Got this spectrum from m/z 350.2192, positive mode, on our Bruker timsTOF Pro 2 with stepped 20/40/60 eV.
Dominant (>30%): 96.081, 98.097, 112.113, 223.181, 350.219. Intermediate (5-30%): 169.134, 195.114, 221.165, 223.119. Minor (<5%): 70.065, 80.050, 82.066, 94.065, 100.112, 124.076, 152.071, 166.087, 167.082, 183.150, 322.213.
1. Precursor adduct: [M+H]+
2. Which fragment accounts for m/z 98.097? C6H12N+
3. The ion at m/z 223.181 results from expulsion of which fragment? C4H5N3O2
4. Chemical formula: C17H27N5O3
5. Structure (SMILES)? O(C)C(=O)c1cn(C2CCN(CC(=O)N3CCC(C)CC3)CC2)nn1
